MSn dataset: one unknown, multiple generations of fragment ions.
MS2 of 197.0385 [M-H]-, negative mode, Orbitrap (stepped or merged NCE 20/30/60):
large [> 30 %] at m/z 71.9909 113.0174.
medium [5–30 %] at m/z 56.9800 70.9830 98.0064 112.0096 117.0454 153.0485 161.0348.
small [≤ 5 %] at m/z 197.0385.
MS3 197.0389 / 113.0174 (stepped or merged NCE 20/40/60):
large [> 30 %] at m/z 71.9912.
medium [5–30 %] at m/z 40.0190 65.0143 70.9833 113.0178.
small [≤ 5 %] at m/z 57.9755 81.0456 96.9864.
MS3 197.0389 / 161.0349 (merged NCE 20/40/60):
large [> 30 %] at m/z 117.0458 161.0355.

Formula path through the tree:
C8H9N2O2S-, minus C4H4O2 gives C4H5N2S-
C8H9N2O2S-, minus H4S gives C8H5N2O2-
1. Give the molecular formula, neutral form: C8H10N2O2S
2. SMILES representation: Cc1nsc(NC2CC2)c1C(=O)O
3. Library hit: 5-(cyclopropylamino)-3-methyl-1,2-thiazole-4-carboxylic acid
